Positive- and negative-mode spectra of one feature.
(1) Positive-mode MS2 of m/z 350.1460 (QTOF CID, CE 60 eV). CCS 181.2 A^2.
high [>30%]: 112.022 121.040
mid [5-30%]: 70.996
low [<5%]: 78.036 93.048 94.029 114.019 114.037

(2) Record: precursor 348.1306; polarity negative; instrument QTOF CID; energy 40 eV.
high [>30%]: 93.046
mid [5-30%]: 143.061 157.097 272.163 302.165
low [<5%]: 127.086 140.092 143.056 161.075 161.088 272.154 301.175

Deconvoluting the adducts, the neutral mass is 349.1387 from 350.1460 as [M+H]+, 349.1379 from 348.1306 as [M-H]-.
- Which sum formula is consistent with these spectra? C16H20FN5OS
- Top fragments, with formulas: from the [M-H]- precursor, 127.086 C6H11N2O-; 93.046 C5H5N2-
- Give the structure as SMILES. Cc1nc(CN2CC(F)CC2CNC(=O)Nc2cccnc2)cs1
